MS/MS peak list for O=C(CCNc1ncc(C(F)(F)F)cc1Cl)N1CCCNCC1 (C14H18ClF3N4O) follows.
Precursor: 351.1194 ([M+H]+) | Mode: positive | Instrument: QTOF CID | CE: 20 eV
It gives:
101.1078	42
155.1187	11
209.0099	11
251.0197	100
331.1133	6
351.1199	62
